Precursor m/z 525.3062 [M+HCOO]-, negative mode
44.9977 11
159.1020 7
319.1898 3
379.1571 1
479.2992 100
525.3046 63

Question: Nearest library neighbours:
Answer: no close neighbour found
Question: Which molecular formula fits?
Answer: C27H44O7
Question: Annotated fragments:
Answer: 479.2992 C27H43O7-; 319.1898 C19H27O4-; 159.1020 C8H15O3-
Question: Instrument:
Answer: Orbitrap ID-X
Question: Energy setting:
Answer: NCE 20
